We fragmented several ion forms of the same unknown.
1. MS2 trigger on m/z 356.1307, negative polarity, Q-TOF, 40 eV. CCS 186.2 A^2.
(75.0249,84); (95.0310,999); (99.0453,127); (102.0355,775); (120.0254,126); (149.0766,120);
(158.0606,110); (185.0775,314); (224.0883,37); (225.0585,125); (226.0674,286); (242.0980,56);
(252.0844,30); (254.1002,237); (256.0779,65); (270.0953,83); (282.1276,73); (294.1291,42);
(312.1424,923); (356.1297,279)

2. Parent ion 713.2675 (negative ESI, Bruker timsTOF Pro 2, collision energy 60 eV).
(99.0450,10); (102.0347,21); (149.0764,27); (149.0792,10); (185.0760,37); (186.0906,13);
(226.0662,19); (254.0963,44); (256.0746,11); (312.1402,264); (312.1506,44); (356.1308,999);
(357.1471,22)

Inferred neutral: 357.1380 from 356.1307 as [M-H]-; 357.1374 from 713.2675 as [2M-H]-
Q: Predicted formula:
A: C20H20FNO4
Q: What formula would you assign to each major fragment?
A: from the [2M-H]- precursor, 356.1308 C20H19FNO4-; 312.1402 C19H19FNO2-; 254.0963 C19H12N-; 185.0760 C13H10F-
Q: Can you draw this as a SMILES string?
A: CC1CC(C(=O)NC(c2ccccc2)c2cccc(F)c2)OC1C(=O)O
Q: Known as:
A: rac-(2R,3R,5R)-5-{[(3-fluorophenyl)(phenyl)methyl]carbamoyl}-3-methyloxolane-2-carboxylic acid
